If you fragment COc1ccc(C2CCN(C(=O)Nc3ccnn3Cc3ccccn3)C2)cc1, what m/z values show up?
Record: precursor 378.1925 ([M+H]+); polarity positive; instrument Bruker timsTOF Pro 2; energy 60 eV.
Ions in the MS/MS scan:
# mass/charge | Abund
65.040 | 4
91.055 | 6
92.050 | 100
121.066 | 7
131.050 | 3
146.073 | 7
161.096 | 4
201.078 | 8
Collision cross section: 196.3
